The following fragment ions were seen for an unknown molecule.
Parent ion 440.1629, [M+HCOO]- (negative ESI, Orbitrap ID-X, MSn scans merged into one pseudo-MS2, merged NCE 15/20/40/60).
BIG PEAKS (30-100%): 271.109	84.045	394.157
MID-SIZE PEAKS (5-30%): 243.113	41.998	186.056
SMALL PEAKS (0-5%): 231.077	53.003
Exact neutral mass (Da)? 395.1645. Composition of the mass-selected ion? C23H23FN3O5-. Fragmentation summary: 394.157 C22H21FN3O3-; 271.109 C15H15N2O3-; 243.113 C14H15N2O2-; 186.056 C11H8NO2-; 84.045 C4H6NO-; 41.998 CNO-. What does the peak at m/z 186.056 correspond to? C11H8NO2-. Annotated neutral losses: CH2O2 (formic acid from the adduct) to 394.157. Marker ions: 41.998 = cyanate. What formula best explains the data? C22H22FN3O3. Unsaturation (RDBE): 13. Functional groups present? amide, lactam, benzene ring, aryl fluoride. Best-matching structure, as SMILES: O=C(Nc1ccc(CN2CCCC2=O)cc1)C1CC(=O)N(c2ccccc2F)C1.
